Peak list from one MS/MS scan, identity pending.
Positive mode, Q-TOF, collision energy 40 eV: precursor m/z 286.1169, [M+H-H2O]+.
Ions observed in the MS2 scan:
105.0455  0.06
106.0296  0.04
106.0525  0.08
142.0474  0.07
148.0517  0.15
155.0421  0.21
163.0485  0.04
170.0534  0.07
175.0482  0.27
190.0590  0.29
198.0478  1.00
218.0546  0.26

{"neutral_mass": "303.1195", "precursor_ion": "C13H15F3N3O+", "formula": "C13H16F3N3O2", "smiles": "OC(C)(C(=O)N1CCc2[nH]nc(C(F)(F)F)c2C1)C1CC1"}
